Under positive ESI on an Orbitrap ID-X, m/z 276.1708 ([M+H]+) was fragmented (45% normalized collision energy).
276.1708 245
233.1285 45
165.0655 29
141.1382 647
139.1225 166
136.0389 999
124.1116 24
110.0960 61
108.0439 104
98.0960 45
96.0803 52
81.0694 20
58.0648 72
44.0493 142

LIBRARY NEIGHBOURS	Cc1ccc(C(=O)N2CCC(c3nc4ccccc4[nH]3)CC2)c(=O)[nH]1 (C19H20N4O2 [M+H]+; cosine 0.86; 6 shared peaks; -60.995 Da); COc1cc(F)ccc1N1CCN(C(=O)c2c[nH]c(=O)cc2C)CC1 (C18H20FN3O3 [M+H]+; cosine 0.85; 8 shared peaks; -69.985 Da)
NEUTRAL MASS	275.1634
FORMULA	C15H21N3O2
FRAGMENTS	141.1382 C8H17N2+, 139.1225 C8H15N2+, 136.0389 C7H6NO2+, 110.0960 C7H12N+, 108.0439 C6H6NO+, 96.0803 C6H10N+, 58.0648 C3H8N+, 44.0493 C2H6N+
RDBE	7
GROUPS	amide; tertiary amine; pyridine; pyrrolidine
SMILES	CN1CC2CN(C(=O)Cc3cncc(O)c3)CC2(C)C1
